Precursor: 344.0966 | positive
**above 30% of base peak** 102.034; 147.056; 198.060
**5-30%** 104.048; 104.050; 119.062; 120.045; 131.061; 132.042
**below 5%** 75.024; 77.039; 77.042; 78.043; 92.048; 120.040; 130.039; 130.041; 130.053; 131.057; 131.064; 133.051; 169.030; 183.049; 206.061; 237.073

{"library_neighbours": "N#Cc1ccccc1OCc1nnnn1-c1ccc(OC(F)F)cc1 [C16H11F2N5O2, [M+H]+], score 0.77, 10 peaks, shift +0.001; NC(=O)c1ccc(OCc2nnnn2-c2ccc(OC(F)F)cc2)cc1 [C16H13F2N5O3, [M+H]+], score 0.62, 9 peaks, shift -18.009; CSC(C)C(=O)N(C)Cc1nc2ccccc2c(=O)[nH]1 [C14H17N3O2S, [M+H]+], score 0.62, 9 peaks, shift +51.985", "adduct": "[M+H]+", "formula": "C16H11F2N5O2", "fragments": "104.048 C7H6N+, 102.034 C7H4N+", "groups": "nitrile; benzene ring", "smiles": "c1cc(C#N)ccc1OCc1nnnn1-c1ccc(OC(F)F)cc1", "instrument": "Bruker timsTOF Pro 2", "collision_energy": "40 eV", "ccs": "185.2"}
